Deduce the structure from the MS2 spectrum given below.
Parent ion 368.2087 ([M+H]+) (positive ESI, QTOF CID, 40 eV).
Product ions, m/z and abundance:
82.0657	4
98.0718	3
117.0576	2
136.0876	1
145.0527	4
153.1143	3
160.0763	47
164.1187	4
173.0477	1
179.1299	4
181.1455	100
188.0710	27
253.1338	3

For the [M+H]+ case the neutral comes to 368.2087 - 1.0073 = 367.2014 Da.
Taking C20H25N5O2 from the 35 candidates at 10 ppm (+1.6 ppm error, RDBE 11).
Observed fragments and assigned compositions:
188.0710 C11H10NO2+, loss of C9H16N4
181.1455 C9H17N4+, loss of C11H9NO2
179.1299 C9H15N4+, loss of C11H11NO2
164.1187 C9H14N3+, loss of C11H12N2O2
160.0763 C10H10NO+, loss of C10H16N4O
Fragments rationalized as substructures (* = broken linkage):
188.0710 *C(=O)Cc1c[nH]c2ccc(OC)cc12
181.1455 *N1CCC(c2nncn2CC)CC1
179.1299 *N1CCC(c2nncn2CC)CC1
164.1187 *CCC(CC*)c1nncn1CC
Solution: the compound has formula C20H25N5O2 and SMILES CCn1cnnc1C1CCN(C(=O)Cc2c[nH]c3ccc(OC)cc23)CC1.
